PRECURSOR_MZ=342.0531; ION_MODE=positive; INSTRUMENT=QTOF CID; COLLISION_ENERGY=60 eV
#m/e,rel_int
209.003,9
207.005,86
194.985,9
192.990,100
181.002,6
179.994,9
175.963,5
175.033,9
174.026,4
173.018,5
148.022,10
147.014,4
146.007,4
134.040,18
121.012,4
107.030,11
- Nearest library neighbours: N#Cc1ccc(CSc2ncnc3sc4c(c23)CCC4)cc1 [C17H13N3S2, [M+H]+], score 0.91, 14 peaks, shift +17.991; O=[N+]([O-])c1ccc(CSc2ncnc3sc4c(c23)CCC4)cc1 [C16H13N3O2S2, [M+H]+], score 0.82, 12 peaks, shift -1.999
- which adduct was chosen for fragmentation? [M+H]+
- Which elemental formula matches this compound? C17H12FN3S2
- Fragment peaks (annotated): 207.005 C9H7N2S2+, 192.990 C8H5N2S2+, 134.040 C8H5FN+
- In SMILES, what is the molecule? C1CCc2c1sc1ncnc(SCc3cc(C#N)ccc3F)c21
